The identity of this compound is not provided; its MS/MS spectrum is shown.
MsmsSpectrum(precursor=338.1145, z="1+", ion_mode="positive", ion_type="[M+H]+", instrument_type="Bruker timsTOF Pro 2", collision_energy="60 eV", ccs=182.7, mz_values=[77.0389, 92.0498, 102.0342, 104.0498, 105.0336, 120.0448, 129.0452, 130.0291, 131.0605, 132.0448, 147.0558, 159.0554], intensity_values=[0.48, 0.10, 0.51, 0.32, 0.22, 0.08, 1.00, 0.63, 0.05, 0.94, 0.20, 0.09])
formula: C18H15N3O4
smiles: c1(C(=O)OC)ccccc1NC(=O)Cn1cnc2ccccc2c1=O
